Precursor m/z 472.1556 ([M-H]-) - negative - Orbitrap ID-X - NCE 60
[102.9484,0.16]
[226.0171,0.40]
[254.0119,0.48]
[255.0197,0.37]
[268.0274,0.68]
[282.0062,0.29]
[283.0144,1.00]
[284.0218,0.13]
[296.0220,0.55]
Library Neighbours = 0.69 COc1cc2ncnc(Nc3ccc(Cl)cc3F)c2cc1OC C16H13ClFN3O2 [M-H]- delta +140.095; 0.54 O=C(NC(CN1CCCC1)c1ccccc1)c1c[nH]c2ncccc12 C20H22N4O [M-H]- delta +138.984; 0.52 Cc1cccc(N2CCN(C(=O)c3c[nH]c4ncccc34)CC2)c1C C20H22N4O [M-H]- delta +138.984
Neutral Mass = 473.1630
Formula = C23H25ClFN5O3
Class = Carboxylic acids and derivatives / Amino acids, peptides, and analogues
Name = Sapitinib
Smiles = CNC(=O)CN1CCC(Oc2cc3c(Nc4cccc(Cl)c4F)ncnc3cc2OC)CC1
